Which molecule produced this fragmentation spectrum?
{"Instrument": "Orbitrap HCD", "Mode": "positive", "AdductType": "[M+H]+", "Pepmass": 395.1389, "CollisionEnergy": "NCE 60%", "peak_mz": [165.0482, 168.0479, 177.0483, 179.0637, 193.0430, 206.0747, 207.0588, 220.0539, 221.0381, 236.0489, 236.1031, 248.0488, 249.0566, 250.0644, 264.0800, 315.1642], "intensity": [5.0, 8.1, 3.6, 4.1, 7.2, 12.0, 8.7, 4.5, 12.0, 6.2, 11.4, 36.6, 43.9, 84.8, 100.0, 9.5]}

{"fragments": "264.0800 C12H14N3O2S+; 250.0644 C11H12N3O2S+; 248.0488 C11H10N3O2S+; 221.0381 C10H9N2O2S+; 206.0747 C10H12N3S+", "formula": "C17H22N4O5S", "smiles": "CCOC(=O)CNC(=O)CSc1c(CC)cnc2c1c(=O)n(C)c(=O)n2C"}
